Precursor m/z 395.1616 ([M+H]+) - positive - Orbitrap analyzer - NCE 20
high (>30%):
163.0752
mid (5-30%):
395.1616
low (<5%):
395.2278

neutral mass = 394.1529
formula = C22H22N2O5
rdbe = 13
groups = amide; methoxy; benzene ring; furan
smiles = CCCOc1cccc(C(=O)Nc2cc(NC(=O)c3ccco3)ccc2OC)c1
